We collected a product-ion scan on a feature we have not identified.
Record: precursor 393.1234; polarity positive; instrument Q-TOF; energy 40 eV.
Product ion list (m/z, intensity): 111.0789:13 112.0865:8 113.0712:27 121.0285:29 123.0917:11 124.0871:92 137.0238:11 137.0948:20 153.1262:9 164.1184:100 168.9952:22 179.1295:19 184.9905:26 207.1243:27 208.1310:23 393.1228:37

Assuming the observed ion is [M+H]+, M is 393.1234 - 1.0073 = 392.1161 Da.
Formula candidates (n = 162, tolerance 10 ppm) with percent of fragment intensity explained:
C16H18FN6O3P -0.2 ppm, 93%
C14H21FN4O6S -1.2 ppm, 98%
C10H17F5N8OS -1.3 ppm, 92%
C17H20N4O5S +1.7 ppm, 98%
C18H22ClN4O2P -2.0 ppm, 93%
Result: C17H20N4O5S (+1.7 ppm, RDBE 10). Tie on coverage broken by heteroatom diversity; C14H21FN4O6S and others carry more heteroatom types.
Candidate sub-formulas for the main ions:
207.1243 C10H15N4O+, loss of C7H6O4S
184.9905 C7H5O4S+, loss of C10H16N4O
168.9952 C7H5O3S+, loss of C10H16N4O2
164.1184 C9H14N3+, loss of C8H7NO5S
124.0871 C6H10N3+, loss of C11H11NO5S
121.0285 C7H5O2+, loss of C10H16N4O3S
113.0712 C5H9N2O+, loss of C12H12N2O4S
Result: N-[1-(1,3-dimethyl-1H-pyrazol-5-yl)-2-oxopiperidin-3-yl]-1,3-dioxaindane-5-sulfonamide | C17H20N4O5S | c12cc(S(=O)(=O)NC3CCCN(c4cc(C)nn4C)C3=O)ccc1OCO2
